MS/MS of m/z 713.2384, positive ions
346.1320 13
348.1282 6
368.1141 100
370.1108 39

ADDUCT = [2M+Na]+
NEUTRAL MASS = 345.1244
FORMULA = C18H20ClN3O2
INSTRUMENT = Bruker timsTOF Pro 2
COLLISION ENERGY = 40 eV
CCS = 262.2
